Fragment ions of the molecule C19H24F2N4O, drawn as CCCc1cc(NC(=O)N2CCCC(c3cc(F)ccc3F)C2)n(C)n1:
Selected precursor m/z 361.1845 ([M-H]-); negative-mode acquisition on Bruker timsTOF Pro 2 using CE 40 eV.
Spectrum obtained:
# +++ over 30%
123.080 138.104 [C7H12N3-]
# ++ 5 to 30%
127.036 [C7H5F2-] 136.089
Collision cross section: 194.7
